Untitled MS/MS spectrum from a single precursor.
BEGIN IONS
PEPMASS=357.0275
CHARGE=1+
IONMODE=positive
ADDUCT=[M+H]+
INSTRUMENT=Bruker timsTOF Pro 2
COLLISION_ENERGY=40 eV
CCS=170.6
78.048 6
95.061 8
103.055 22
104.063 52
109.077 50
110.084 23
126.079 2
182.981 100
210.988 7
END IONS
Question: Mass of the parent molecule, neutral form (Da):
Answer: 356.0194
Question: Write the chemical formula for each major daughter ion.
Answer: 182.981 C8H8Br+; 110.084 C6H10N2+; 109.077 C6H9N2+; 104.063 C8H8+; 103.055 C8H7+
Question: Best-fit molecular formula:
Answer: C14H17BrN2O2S
Question: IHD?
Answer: 7
Question: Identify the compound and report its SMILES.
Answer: Brc1cc(S(=O)(=O)n2cc(C)nc2CC)c(C)cc1C
